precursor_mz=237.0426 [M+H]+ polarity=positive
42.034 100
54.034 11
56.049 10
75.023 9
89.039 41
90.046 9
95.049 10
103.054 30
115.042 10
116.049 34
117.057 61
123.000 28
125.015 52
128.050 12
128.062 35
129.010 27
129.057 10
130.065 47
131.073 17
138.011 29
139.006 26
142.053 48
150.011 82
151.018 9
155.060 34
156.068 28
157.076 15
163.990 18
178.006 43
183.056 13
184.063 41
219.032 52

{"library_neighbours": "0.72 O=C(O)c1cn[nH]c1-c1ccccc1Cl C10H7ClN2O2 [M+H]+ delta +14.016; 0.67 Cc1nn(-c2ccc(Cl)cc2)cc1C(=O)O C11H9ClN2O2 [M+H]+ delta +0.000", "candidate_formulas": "C11H9ClN2O2 (+0.3 ppm), C10H9N2O3P (+1.0 ppm), C6H10Cl2N6 (+3.9 ppm), C7H7F3N4S (+4.1 ppm); 12 CHNOPSFCl formulas within 5 ppm", "formula": "C11H9ClN2O2", "fragments": "219.032 C11H8ClN2O+; 184.063 C11H8N2O+; 155.060 C10H7N2+; 142.053 C9H6N2+; 125.015 C7H6Cl+", "groups": "carboxylic acid; benzene ring; pyrazole; aryl chloride", "name": "3-(2-chlorophenyl)-1-methyl-1H-pyrazole-4-carboxylic acid", "smiles": "Cn1cc(C(=O)O)c(-c2ccccc2Cl)n1", "instrument": "Orbitrap ID-X", "collision_energy": "NCE 60%"}
